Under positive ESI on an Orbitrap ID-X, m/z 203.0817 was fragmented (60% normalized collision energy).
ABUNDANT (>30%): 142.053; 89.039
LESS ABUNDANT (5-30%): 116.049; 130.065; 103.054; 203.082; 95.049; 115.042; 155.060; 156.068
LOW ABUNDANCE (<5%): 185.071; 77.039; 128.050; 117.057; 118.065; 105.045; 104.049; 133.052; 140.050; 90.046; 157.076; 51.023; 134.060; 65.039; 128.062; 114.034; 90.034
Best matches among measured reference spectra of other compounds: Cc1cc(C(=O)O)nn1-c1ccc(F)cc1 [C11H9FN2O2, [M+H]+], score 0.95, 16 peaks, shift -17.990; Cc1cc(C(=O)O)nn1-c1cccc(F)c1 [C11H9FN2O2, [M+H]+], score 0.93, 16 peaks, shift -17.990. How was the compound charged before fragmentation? [M+H]+. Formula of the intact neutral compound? C11H10N2O2. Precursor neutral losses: H2O (water) to 185.071. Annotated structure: Cc1cc(C(=O)O)nn1-c1ccccc1.
